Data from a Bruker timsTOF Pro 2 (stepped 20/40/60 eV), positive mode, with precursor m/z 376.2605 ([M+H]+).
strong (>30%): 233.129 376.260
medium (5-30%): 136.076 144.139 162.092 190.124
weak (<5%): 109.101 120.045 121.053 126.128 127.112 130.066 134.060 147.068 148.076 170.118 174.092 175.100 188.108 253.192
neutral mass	375.2522
precursor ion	C21H34N3O3+
fragments	233.129 C13H17N2O2+; 190.124 C12H16NO+; 162.092 C10H12NO+; 144.139 C8H18NO+; 136.076 C8H10NO+
formula	C21H33N3O3
rdbe	7
groups	alcohol; methoxy; aniline nitrogen; urea; benzene ring; piperidine; pyrrolidine
smiles	CCCC1(CO)CCN(C(=O)NC2CCN(c3ccccc3OC)CC2)C1
